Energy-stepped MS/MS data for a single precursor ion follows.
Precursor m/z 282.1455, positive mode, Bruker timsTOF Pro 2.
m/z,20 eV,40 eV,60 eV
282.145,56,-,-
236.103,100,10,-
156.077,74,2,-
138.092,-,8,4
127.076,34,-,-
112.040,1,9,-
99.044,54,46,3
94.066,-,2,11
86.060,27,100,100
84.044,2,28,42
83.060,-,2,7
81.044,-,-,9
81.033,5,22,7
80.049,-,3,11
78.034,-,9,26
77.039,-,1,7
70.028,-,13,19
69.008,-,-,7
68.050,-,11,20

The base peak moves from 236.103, C11H14N3O3+, at the lowest energy to 86.060, C4H8NO+, at the highest.
1. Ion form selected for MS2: [M+H]+
2. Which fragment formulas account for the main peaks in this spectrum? 236.103 C11H14N3O3+; 156.077 C6H10N3O2+; 127.076 C7H11O2+; 99.044 C5H7O2+; 94.066 C6H8N+; 86.060 C4H8NO+; 84.044 C4H6NO+; 81.033 C5H5O+
3. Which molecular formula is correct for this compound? C13H19N3O4
4. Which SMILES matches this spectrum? CCOC1CC(C(=O)N2CCOCC2c2ncon2)C1
